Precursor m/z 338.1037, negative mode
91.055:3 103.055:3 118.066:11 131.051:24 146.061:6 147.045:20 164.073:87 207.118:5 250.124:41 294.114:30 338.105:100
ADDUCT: [M-H]-
FORMULA: C19H17NO5
FRAGMENTS: 294.114 C18H16NO3-; 250.124 C17H16NO-; 164.073 C9H10NO2-
GROUPS: carboxylic acid, lactone, amide, benzene ring
SMILES: O=C(CC1OC(=O)c2ccccc21)NC(Cc1ccccc1)C(=O)O
INSTRUMENT: Bruker timsTOF Pro 2
COLLISION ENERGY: 20 eV
CCS: 179.5
